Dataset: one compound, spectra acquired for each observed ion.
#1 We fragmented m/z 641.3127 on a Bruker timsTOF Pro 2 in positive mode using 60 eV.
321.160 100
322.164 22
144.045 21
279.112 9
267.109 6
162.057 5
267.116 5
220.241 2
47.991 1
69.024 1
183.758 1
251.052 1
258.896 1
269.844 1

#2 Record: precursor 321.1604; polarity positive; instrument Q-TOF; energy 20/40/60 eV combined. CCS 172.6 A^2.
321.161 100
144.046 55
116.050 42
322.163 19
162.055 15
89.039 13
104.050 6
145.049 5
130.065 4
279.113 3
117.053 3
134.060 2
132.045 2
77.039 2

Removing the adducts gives 320.1527 from 641.3127 as [2M+H]+, 320.1531 from 321.1604 as [M+H]+.
Based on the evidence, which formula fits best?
C20H20N2O2
Annotate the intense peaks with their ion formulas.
from the [M+H]+ precursor, 162.055 C9H8NO2+, 144.046 C9H6NO+, 116.050 C8H6N+, 104.050 C7H6N+, 89.039 C7H5+
Give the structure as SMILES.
COc1cccc2c1CCCCN2C(=O)c1cccc(CC#N)c1
